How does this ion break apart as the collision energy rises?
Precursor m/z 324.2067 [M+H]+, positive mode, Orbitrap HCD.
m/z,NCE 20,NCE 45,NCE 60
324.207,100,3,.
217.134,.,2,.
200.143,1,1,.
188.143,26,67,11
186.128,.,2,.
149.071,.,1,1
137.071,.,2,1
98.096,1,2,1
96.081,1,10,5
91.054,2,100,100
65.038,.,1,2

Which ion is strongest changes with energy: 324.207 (C20H26N3O+) at the low end, 91.054 (C7H7+) at the high end.
fragments: 188.143 C13H18N+, 91.054 C7H7+
formula: C20H25N3O
smiles: O=c1ccc(C2CC2)nn1CC1CCN(Cc2ccccc2)CC1
